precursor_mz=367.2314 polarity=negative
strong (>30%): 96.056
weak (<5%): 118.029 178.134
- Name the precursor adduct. [M-H]-
- Molecular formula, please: C19H30F2N4O
- Please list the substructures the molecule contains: urea, pyrazole
- In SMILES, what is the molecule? Cc1cn(C2CCCCC2)nc1NC(=O)NC(C)C1CCC(F)(F)CC1
- MS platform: Orbitrap ID-X
- Collision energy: 60% (normalized)
